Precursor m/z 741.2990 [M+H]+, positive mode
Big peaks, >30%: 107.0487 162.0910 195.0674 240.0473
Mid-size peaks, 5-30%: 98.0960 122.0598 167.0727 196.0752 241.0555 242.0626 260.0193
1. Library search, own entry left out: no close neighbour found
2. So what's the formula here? C37H48N4O8S2
3. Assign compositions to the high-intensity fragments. 260.0193 C12H6NO6+; 162.0910 C10H12NO+; 122.0598 C7H8NO+; 107.0487 C7H7O+; 98.0960 C6H12N+
4. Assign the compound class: Amino acids, peptides, and analogues
5. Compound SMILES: CCCCC1(CCCC)CN(c2ccccc2)c2cc(SC)c(OCC(=O)NC(C(=O)NC(CC)C(=O)O)c3ccc(O)cc3)cc2S(=O)(=O)N1
6. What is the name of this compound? Odevixibat
7. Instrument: Orbitrap ID-X
8. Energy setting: NCE 60%
